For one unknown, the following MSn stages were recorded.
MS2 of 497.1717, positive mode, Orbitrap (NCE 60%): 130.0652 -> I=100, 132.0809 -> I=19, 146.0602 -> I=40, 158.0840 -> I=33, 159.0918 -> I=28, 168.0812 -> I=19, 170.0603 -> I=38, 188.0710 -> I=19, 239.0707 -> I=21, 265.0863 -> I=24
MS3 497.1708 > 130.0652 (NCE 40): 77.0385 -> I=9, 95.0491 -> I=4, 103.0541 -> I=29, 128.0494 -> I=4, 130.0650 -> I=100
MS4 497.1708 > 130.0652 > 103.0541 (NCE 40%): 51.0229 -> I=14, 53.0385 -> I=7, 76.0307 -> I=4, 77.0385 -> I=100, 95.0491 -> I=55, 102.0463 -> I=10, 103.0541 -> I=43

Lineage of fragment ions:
C29H25N2O6+ -(C20H17NO6)-> C9H8N+ -(CHN)-> C8H7+
- Which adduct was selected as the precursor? [M+H]+
- Deduce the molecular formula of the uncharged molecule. C29H24N2O6
- Identify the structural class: Neoflavonoids
- Name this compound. EiM07-19711
- Identify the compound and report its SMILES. CC(Oc1ccc2c(-c3ccccc3)cc(=O)oc2c1)C(=O)NC(Cc1c[nH]c2ccccc12)C(=O)O
